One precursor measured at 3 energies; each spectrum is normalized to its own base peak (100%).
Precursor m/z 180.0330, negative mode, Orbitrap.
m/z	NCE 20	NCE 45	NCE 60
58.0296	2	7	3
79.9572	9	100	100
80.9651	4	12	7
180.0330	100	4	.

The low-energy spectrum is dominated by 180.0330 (C5H10NO4S-), the high-energy spectrum by 79.9572 (O3S-).
Question: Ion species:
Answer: [M-H]-
Question: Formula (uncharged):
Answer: C5H11NO4S
Question: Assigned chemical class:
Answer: Organic sulfonic acids and derivatives / Organosulfonic acids and derivatives
Question: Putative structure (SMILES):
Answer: CC(=O)NCCCS(=O)(=O)O
Question: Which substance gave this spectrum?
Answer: Acamprosate
